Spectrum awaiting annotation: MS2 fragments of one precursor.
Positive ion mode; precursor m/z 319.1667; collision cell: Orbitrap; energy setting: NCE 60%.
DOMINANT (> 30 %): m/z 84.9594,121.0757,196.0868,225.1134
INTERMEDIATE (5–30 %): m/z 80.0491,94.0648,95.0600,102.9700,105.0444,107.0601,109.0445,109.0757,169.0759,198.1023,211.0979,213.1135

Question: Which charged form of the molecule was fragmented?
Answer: [M+H]+
Question: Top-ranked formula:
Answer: C18H18N6
Question: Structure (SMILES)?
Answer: c1cncc(-c2nc3c(c(N4CCc5cn[nH]c5C4)n2)CCC3)c1
